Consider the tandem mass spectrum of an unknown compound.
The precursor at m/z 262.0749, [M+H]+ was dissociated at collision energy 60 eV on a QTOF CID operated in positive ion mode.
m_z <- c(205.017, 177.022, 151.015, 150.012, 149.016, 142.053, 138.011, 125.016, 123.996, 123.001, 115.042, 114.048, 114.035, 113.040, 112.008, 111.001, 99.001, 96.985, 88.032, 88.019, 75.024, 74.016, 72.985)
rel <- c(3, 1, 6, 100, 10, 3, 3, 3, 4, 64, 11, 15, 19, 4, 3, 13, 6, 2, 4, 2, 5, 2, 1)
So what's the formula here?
C13H12ClN3O
Structure, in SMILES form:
O=C(NC1CC1)c1cc(-c2ccc(Cl)cc2)n[nH]1
